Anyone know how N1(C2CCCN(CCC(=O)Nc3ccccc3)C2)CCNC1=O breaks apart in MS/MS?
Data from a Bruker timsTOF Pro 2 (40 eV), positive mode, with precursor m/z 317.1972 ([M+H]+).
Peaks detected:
**0-5%** 99.0561 [C4H7N2O+]
**5-30%** 98.0974 [C6H12N+], 84.0819 [C5H10N+], 139.0876 [C7H11N2O+]
**30-100%** 182.1295 [C9H16N3O+], 96.0816 [C6H10N+]
